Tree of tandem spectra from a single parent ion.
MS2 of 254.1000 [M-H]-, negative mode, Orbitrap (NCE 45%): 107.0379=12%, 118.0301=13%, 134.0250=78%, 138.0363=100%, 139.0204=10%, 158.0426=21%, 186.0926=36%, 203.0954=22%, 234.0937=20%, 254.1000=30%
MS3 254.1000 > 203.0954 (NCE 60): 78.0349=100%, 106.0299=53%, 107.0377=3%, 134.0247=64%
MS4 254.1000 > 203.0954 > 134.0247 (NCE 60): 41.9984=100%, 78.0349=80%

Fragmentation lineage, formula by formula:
C13H14F2NO2- -(CHF2)-> C12H13NO2- -(C5H9)-> C7H4NO2-
{"formula": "C13H15F2NO2", "smiles": "O=C(Nc1ccc(OC(F)F)cc1)C1CCCC1"}
